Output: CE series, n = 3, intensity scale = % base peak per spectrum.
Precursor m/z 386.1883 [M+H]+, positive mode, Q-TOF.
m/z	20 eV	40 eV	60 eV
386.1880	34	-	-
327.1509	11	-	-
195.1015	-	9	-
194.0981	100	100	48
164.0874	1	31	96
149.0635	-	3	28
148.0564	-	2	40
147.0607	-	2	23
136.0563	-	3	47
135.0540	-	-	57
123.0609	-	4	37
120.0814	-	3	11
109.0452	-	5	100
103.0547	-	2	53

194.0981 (C11H13FNO+) is most intense at low collision energy but is overtaken by 109.0452 (C7H6F+) at high collision energy.
{"fragments": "327.1509 C19H20FN2O2+, 194.0981 C11H13FNO+, 164.0874 C10H11FN+, 149.0635 C9H8FN+, 148.0564 C9H7FN+, 147.0607 C10H8F+, 136.0563 C8H7FN+, 123.0609 C8H8F+", "formula": "C21H24FN3O3", "smiles": "CNC(=O)C(NC(=O)CN1CCOC(c2cccc(F)c2)C1)c1ccccc1"}
